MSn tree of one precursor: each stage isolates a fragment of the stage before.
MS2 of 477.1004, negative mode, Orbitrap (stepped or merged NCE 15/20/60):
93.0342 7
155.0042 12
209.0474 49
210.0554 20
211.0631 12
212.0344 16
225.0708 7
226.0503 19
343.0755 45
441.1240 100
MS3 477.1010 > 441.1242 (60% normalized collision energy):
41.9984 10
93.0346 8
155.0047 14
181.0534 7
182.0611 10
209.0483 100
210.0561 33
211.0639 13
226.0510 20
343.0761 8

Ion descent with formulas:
C21H22ClN4O5S- -(ClH)-> C21H21N4O5S-
Q: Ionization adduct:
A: [M+Cl]-
Q: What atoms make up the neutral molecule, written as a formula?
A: C21H22N4O5S
Q: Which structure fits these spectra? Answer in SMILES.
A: Cc1nc(COc2ccc(C(=O)Nc3ccc(S(=O)(=O)N(C)C4CC4)cc3)cc2)no1
